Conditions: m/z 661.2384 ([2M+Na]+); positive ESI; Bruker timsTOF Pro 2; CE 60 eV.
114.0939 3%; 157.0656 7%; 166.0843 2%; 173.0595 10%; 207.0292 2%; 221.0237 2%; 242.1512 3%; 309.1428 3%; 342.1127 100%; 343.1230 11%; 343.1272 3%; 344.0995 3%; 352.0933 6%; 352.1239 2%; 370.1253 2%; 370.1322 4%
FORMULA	C17H21NO3S
SMILES	COc1ccc(S(=O)(=O)NC2CCCCC2)c2ccccc12
NAME	N-cyclohexyl-4-methoxynaphthalene-1-sulfonamide
